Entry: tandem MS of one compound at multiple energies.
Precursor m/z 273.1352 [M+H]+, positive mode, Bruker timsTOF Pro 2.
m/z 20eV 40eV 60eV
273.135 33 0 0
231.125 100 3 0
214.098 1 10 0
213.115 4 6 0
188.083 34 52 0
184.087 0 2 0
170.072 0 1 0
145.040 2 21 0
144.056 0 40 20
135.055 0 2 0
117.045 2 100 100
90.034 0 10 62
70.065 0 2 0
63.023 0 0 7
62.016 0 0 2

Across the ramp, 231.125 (C12H15N4O+) is the base peak at the low end and 117.045 (C7H5N2+) at the high end.
Write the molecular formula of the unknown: C14H16N4O2. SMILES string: C1CN(C(=O)c2ccc(C#N)c(C)n2)CCN1C(C)=O. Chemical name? 6-(4-acetylpiperazine-1-carbonyl)-2-methylpyridine-3-carbonitrile.
